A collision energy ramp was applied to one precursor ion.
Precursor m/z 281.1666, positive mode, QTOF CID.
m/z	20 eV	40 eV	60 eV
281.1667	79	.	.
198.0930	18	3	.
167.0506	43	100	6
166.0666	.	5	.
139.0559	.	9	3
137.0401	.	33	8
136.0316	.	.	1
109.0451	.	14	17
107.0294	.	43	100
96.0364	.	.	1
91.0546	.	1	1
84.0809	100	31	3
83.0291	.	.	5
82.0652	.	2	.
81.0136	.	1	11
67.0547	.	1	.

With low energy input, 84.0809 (C5H10N+) is the prominent product ion; with high energy input, 107.0294 (C7H4F+) is.
Q: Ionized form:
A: [M+H]+
Q: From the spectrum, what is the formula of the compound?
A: C15H21FN2O2
Q: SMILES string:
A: COCc1cc(C(=O)N(C)C2CCNCC2)ccc1F
